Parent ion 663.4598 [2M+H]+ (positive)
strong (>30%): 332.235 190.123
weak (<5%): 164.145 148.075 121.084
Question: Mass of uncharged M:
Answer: 331.2260
Question: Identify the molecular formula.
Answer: C19H29N3O2
Question: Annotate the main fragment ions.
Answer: 332.235 C19H30N3O2+, 190.123 C12H16NO+
Question: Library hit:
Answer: 4-[ethyl(propan-2-yl)amino]-N-[1-(2-oxopyrrolidin-1-yl)propan-2-yl]benzamide
Question: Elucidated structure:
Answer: CCN(c1ccc(C(=O)NC(C)CN2CCCC2=O)cc1)C(C)C
Question: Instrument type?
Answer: Bruker timsTOF Pro 2
Question: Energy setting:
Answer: 40 eV
Question: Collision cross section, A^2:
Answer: 266.9
